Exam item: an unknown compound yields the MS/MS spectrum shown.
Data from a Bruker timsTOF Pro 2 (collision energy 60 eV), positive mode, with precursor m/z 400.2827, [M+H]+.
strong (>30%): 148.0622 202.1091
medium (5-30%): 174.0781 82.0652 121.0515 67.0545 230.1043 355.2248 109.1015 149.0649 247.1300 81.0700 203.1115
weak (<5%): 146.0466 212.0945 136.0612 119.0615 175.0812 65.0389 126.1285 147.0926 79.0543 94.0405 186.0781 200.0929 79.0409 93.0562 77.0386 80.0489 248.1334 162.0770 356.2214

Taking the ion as [M+H]+, the neutral mass is 400.2827 - 1.0073 = 399.2754 Da.
formula_candidates=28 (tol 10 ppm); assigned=C21H33N7O; error=+1.9 ppm; rdbe=9
Product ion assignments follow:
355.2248 C19H27N6O+, loss of dimethylamine or ethylamine (C2H7N)
230.1043 C11H12N5O+, loss of C10H22N2
202.1091 C10H12N5+, loss of C11H22N2O
174.0781 C8H8N5+, loss of C13H26N2O
148.0622 C6H6N5+, loss of C15H28N2O
121.0515 C5H5N4+, loss of C16H29N3O
109.1015 C8H13+, loss of C13H21N7O
82.0652 C5H8N+, loss of C16H26N6O
67.0545 C5H7+, loss of C16H27N7O
Annotation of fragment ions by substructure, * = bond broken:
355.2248 *C1(CNC(=O)C2CCN(c3ccc4nncn4n3)CC2)CCCCCC1
230.1043 *C(=O)C1CCN(c2ccc3nncn3n2)CC1
202.1091 *C1CCN(c2ccc3nncn3n2)CC1
121.0515 *c1ccc2nncn2n1
The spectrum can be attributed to N-{[1-(dimethylamino)cycloheptyl]methyl}-1-{[1,2,4]triazolo[4,3-b]pyridazin-6-yl}piperidine-4-carboxamide, C21H33N7O, CN(C)C1(CNC(=O)C2CCN(c3ccc4nncn4n3)CC2)CCCCCC1.
